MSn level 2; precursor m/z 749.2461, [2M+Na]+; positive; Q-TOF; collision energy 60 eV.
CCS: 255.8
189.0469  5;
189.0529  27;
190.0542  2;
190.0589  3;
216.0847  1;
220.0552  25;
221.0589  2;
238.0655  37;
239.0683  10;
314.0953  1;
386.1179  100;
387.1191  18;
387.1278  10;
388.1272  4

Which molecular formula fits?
C19H19F2NO4
Parent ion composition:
C38H38F4N2NaO8+
Proposed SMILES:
COc1ccccc1CC(=O)N(CCC(=O)O)Cc1cccc(F)c1F
